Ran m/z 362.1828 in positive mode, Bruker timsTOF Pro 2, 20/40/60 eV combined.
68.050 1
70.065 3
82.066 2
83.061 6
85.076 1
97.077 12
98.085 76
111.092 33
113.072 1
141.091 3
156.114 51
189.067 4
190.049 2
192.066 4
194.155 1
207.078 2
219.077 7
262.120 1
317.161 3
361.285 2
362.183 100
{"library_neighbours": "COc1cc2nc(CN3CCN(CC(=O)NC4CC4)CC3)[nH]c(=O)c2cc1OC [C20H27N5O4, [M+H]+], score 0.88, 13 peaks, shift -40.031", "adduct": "[M+H]+", "neutral_mass": "361.1750", "candidate_formulas": "C17H23N5O4 (+1.4 ppm), C11H28ClN5O6 (+7.5 ppm), C12H21F2N9O2 (-8.6 ppm); 51 CHNOPSFCl formulas within 10 ppm", "formula": "C17H23N5O4", "fragments": "219.077 C11H11N2O3+; 156.114 C7H14N3O+; 111.092 C6H11N2+; 98.085 C5H10N2+; 97.077 C5H9N2+", "rdbe": "9", "smiles": "COc1cc2nc(CN3CCN(CC(N)=O)CC3)[nH]c(=O)c2cc1OC"}
